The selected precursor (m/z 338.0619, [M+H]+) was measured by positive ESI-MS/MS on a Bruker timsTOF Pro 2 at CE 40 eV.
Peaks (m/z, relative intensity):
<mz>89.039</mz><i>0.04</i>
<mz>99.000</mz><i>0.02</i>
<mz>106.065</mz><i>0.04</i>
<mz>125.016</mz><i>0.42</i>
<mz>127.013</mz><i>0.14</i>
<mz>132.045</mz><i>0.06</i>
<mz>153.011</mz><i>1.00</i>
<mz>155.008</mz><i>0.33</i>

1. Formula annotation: C16H16ClNO3S
2. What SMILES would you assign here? Cc1cc(C(=O)Nc2ccccc2CS(C)(=O)=O)ccc1Cl
